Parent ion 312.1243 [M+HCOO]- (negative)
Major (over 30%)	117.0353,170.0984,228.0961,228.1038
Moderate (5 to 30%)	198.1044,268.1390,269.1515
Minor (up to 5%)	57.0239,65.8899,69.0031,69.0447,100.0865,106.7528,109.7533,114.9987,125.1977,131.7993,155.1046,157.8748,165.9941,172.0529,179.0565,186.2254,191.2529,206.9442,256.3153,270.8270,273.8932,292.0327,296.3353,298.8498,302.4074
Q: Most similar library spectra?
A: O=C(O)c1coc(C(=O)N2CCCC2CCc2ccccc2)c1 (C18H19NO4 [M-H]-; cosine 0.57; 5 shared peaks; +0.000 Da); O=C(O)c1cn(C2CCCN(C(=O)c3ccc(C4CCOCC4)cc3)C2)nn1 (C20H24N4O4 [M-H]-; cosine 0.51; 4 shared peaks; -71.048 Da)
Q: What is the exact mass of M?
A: 267.1271
Q: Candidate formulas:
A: C11H23Cl2N3 (-3.0 ppm), C14H18FNO3 (-3.6 ppm), C11H22ClNO4 (+8.8 ppm), C15H16F3N (+9.8 ppm); 19 CHNOPSFCl formulas within 10 ppm
Q: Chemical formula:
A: C14H18FNO3
Q: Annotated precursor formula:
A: C15H19FNO5-
Q: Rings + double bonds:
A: 6
Q: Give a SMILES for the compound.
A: O=C(O)C1CCCN(CCOc2ccc(F)cc2)C1
Q: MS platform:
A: Bruker timsTOF Pro 2
Q: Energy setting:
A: 40 eV
Q: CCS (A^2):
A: 201.5
